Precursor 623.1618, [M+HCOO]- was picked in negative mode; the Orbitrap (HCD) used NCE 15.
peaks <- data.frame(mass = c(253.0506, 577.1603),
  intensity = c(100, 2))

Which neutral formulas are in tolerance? C27H30O14 (+0.1 ppm), C21H34ClF6O7P (+0.2 ppm), C30H28F5O4P (-1.6 ppm), C31H28ClF5O3 (-1.9 ppm); 398 CHNOPSFCl formulas within 5 ppm. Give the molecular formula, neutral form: C27H30O14. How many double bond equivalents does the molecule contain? 13. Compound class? Phenylpropanoids and polyketides / Flavonoids. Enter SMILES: O=c1cc(-c2ccccc2)oc2cc(OC3OC(COC4OC(CO)C(O)C(O)C4O)C(O)C(O)C3O)cc(O)c12. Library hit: Chrysin 7-O-beta-gentiobioside.
